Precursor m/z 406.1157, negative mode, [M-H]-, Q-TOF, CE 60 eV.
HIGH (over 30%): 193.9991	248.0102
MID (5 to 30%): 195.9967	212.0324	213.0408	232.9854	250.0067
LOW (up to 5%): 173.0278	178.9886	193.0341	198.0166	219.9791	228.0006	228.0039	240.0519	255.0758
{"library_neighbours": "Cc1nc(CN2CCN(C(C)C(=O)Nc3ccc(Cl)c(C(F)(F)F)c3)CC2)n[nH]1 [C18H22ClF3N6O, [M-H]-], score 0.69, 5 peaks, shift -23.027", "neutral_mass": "407.1224", "formula": "C17H21ClF3N3O3", "smiles": "CC(C(=O)Nc1ccc(Cl)c(C(F)(F)F)c1)N(C)CC(=O)N1CCOCC1"}
